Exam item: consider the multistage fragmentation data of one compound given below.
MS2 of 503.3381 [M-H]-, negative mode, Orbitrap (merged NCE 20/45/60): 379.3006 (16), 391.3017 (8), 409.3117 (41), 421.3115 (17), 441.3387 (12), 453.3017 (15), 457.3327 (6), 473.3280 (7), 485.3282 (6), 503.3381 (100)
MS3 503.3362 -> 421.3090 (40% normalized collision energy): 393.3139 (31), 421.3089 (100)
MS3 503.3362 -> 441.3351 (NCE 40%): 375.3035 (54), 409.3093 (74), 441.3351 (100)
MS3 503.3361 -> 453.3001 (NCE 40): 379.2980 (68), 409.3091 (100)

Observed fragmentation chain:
C30H47O6- -(CH6O4)-> C29H41O2-
C30H47O6- -(CH2O3)-> C29H45O3-
C30H47O6- -(CH6O2)-> C29H41O4-
Provide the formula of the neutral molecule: C30H48O6
Assigned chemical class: Prenol lipids / Triterpenoids
Record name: arjungenin
Enter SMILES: CC1(C)CCC2(C(=O)O)CCC3(C)C(=CCC4C5(C)CC(O)C(O)C(C)(CO)C5CCC43C)C2C1O
Where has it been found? Vochysia divergens, Terminalia engleri, Terminalia chebula and others
